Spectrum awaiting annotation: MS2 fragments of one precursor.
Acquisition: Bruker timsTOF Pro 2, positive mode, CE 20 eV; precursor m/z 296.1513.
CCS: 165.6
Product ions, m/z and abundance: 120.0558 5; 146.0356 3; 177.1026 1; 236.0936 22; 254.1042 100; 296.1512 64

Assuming [M+H]+, subtracting the adduct gives 296.1513 - 1.0073 = 295.1440 Da for the neutral.
Of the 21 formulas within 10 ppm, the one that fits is C16H17N5O (+2.4 ppm, RDBE 11).
Assign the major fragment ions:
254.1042 C13H12N5O+, loss of propene (C3H6)
236.0936 C13H10N5+, loss of C3H8O
120.0558 C6H6N3+, loss of C10H12N2O
Possible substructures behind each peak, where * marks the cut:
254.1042 *N(Cc1ccccn1)C(=O)c1cn2cccnc2n1
120.0558 *c1cn2cccnc2n1
Pretty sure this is CC(C)N(Cc1ccccn1)C(=O)c1cn2cccnc2n1 - formula checks out as C16H17N5O.
